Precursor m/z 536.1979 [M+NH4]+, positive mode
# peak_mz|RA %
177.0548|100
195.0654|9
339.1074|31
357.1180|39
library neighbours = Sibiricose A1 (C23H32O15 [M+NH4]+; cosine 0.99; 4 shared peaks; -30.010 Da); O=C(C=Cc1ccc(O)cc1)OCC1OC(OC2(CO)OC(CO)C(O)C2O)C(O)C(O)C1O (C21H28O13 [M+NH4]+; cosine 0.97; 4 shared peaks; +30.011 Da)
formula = C22H30O14
fragments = 357.1180 C16H21O9+, 339.1074 C16H19O8+, 177.0548 C10H9O3+
class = Phenylpropanoids and polyketides > Cinnamic acids and derivatives > Hydroxycinnamic acids and derivatives
smiles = COc1cc(C=CC(=O)OCC2OC(OC3(CO)OC(CO)C(O)C3O)C(O)C(O)C2O)ccc1O
name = Arillatose B
reported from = Beta vulgaris
instrument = Orbitrap ID-X
collision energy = NCE 15
